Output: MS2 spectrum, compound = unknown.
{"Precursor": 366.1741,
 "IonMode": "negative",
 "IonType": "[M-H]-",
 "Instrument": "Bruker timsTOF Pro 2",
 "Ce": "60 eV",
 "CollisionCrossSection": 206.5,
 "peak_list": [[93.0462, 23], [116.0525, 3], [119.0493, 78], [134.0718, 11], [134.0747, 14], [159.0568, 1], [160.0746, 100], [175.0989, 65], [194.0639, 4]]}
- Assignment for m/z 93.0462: C5H5N2-
- For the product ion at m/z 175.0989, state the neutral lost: C11H10FNO
- Best-fit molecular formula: C20H22FN5O
- In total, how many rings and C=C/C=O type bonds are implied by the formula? 12
- Functional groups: amide; benzene ring; pyrazole; aryl fluoride
- Enter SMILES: n1[nH]c(C(=O)NC2CC(c3ccccc3F)C2)cc1-c1c(C)nn(C)c1C
- Name: 1',3',5'-trimethyl-N-[(1r,3r)-3-(2-fluorophenyl)cyclobutyl]-1H,1'H-[3,4'-bipyrazole]-5-carboxamide
